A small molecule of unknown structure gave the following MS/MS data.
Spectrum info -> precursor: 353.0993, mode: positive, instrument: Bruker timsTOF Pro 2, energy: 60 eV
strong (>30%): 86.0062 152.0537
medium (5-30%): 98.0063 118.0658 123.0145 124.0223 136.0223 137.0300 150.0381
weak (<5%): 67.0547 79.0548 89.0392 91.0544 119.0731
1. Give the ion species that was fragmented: [M+H]+
2. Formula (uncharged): C16H20N2O3S2
3. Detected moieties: methoxy, sulfonamide, benzene ring, thiazole
4. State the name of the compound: 3-(methoxymethyl)-N-[1-(1,3-thiazol-2-yl)cyclopentyl]benzene-1-sulfonamide
5. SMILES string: c1(S(=O)(=O)NC2(c3nccs3)CCCC2)cccc(COC)c1
